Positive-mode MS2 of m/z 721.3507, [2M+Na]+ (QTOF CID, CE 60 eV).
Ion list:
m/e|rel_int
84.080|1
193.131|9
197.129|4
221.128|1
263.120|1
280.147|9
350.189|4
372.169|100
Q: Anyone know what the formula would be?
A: C18H24FN3O3
Q: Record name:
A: N-(1-{[(2-fluoro-5-methylphenyl)carbamoyl]carbonyl}piperidin-3-yl)-2-methylpropanamide
Q: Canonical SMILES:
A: Cc1ccc(F)c(NC(=O)C(=O)N2CCCC(NC(=O)C(C)C)C2)c1
